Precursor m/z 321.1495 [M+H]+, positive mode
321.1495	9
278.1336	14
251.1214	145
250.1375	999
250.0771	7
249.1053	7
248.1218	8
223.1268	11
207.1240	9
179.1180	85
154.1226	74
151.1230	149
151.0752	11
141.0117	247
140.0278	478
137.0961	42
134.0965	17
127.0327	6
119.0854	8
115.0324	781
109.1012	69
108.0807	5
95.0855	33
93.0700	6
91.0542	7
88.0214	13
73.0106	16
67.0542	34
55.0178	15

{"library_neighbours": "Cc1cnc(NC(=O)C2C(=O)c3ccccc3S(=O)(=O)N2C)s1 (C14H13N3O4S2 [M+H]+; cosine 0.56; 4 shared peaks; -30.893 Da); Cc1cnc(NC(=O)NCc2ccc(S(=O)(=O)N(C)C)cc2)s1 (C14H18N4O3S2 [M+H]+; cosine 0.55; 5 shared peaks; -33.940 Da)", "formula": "C14H20N6OS", "fragments": "251.1214 C13H19N2OS+; 154.1226 C9H16NO+; 141.0117 C5H5N2OS+; 115.0324 C4H7N2S+; 109.1012 C8H13+", "smiles": "Cc1cnc(NC(=O)CC2(Cn3cnnn3)CCCCC2)s1", "instrument": "Orbitrap ID-X", "collision_energy": "NCE 30%"}
